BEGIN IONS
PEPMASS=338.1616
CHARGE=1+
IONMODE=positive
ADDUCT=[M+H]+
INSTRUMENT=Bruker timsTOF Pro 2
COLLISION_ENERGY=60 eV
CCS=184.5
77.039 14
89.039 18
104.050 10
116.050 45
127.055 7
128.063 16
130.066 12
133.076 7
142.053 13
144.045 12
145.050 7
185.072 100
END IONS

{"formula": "C18H19N5O2", "groups": "amide; alcohol; benzene ring; pyrazole", "smiles": "Cc1nn(-c2ccccc2)cc1C(=O)NC1CC(O)C1n1cccn1"}
